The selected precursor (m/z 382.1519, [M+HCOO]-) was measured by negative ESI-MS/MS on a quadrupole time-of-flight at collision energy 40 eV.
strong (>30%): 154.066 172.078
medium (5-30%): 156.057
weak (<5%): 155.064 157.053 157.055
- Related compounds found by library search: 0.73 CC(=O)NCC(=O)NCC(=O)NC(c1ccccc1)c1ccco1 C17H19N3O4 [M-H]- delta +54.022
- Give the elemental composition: C18H19N5O2
- What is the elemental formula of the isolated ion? C19H20N5O4-
- Annotated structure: O=C(NCc1nnc2n1CCC2)NC(c1ccccc1)c1ccco1
